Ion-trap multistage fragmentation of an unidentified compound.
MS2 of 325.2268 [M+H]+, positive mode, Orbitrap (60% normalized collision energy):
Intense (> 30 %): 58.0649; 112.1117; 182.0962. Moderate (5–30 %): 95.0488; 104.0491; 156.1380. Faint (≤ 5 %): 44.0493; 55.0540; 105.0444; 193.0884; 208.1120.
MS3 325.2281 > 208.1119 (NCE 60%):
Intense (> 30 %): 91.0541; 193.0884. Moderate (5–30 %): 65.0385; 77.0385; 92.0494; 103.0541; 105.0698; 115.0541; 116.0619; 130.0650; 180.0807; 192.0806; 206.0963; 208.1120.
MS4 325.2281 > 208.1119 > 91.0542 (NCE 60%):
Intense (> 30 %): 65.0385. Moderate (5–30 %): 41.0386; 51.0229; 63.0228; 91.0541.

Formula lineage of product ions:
C21H29N2O+ -(C6H15NO)-> C15H14N+ -(C8H7N)-> C7H7+
{"formula": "C21H28N2O", "smiles": "OC(CN1CCCCCC1)CN(c1ccccc1)c1ccccc1", "name": "1-(1-azepanyl)-3-(diphenylamino)-2-propanol"}
